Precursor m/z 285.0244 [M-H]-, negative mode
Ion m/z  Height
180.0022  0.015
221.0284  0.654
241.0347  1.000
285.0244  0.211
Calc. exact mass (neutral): 286.0321. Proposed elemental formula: C12H9ClF2N2O2. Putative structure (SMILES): Cc1nn(-c2cccc(Cl)c2)c(C(F)F)c1C(=O)O. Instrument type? Orbitrap ID-X. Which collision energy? 15% (normalized).
